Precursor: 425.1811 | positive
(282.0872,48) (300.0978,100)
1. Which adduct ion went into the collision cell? [M+H]+
2. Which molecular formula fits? C22H24N4O5
3. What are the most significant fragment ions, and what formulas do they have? 300.0978 C15H14N3O4+, 282.0872 C15H12N3O3+
4. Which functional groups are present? ester; amide; methoxy; benzene ring; piperidine; pyrimidine
5. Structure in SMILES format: c1(=O)[nH]c2c(C(=O)N3CCC(C(=O)OC)CC3)cn(C)c2c(=O)n1Cc1ccccc1
6. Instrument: Orbitrap ID-X
7. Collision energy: NCE 30
